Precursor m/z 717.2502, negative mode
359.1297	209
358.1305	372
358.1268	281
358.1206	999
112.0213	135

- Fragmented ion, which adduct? [2M-H]-
- exact_mass_neutral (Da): 359.1304
- Determine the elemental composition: C18H21N3O3S
- Notes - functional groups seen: amide, benzene ring, morpholine, thiazole
- Putative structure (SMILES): CCc1ncc(C(=O)Nc2ccc(C)c(C(=O)N3CCOCC3)c2)s1
- Instrument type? Bruker timsTOF Pro 2
- CE: 40 eV
- Collision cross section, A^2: 259.6
